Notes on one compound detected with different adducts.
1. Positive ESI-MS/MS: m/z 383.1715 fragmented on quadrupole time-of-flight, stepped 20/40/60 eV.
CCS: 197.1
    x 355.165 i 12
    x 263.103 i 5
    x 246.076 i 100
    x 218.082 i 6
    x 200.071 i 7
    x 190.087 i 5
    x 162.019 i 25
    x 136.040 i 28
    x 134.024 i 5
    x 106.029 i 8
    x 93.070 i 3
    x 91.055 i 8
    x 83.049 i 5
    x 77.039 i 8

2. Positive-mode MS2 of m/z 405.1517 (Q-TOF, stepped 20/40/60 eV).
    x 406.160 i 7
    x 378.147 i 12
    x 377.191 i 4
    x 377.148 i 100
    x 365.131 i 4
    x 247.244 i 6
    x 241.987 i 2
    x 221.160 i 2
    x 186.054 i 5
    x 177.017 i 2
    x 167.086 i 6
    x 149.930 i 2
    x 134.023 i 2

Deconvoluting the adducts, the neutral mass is 382.1642 from 383.1715 as [M+H]+, 382.1625 from 405.1517 as [M+Na]+.
formula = C20H22N4O4
fragments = from the [M+Na]+ precursor, 377.148 C20H22N2NaO4+, 186.054 C11H8NO2+
smiles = C1C(=O)N(c2ccc(C(=O)NCCC3(CCC#C)N=N3)c(O)c2)C(=O)C1(C)C
